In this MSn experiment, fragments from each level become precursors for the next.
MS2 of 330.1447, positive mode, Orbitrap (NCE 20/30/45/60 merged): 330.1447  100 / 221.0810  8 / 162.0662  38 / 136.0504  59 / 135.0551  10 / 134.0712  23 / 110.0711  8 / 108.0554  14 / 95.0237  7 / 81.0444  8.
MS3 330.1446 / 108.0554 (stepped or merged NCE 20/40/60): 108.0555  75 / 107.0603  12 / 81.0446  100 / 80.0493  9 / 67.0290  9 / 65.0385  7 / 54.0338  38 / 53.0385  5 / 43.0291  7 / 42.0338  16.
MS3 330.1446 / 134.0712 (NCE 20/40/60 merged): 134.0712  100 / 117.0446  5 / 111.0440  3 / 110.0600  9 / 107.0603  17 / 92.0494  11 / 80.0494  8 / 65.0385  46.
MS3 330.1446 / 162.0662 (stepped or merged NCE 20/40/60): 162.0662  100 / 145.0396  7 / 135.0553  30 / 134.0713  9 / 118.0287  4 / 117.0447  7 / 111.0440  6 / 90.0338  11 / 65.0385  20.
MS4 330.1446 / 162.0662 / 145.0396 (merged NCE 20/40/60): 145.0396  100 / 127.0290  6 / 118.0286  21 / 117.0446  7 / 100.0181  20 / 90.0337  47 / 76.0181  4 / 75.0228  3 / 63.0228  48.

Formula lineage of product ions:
C17H20N3O4+, minus C12H14O4 gives C5H6N3+
C17H20N3O4+, minus C10H12O4 gives C7H8N3+
C17H20N3O4+, minus C9H12O3 gives C8H8N3O+, minus H3N gives C8H5N2O+
PRECURSOR_TYPE: [M+H]+
Molecular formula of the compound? C17H19N3O4
Structure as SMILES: COc1cc(C2CC(=O)c3cnc(N)nc3C2)cc(OC)c1OC
Name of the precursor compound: 2-amino-7-(3,4,5-trimethoxyphenyl)-7,8-dihydroquinazolin-5(6H)-one
